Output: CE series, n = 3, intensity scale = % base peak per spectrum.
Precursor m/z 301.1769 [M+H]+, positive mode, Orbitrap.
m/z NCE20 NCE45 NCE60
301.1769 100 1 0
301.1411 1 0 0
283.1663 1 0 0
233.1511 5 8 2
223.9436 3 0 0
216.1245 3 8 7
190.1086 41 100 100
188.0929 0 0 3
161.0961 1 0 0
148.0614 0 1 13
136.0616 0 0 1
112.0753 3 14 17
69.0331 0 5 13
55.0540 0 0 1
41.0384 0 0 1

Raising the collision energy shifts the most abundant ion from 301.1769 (C15H21N6O+) to 190.1086 (C9H12N5+).
{"fragments": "190.1086 C9H12N5+, 148.0614 C6H6N5+, 112.0753 C6H10NO+, 69.0331 C4H5O+", "formula": "C15H20N6O", "smiles": "O=C(NCCn1ncc2c(N3CCCC3)ncnc21)C1CC1"}
